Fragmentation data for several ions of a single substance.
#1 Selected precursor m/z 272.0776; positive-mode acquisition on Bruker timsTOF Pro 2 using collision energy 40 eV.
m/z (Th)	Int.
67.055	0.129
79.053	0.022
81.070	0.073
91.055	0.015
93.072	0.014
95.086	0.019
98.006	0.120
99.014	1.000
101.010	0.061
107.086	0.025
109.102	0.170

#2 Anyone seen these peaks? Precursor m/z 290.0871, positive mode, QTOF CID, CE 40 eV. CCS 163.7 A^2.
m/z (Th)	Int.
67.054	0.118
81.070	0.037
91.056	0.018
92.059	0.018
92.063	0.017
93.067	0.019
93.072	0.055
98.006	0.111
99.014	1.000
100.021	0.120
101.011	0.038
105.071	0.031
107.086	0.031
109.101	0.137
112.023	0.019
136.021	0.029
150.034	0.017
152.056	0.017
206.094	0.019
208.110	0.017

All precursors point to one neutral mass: 289.0809 from 272.0776 as [M+H-H2O]+, 289.0798 from 290.0871 as [M+H]+.
FORMULA	C12H19NO3S2
FRAGMENTS	from the [M+H]+ precursor, 109.101 C8H13+, 100.021 C4H6NS+, 99.014 C4H5NS+, 98.006 C4H4NS+, 67.054 C5H7+
SMILES	CC1CCC(O)(CS(=O)(=O)Cc2nccs2)CC1
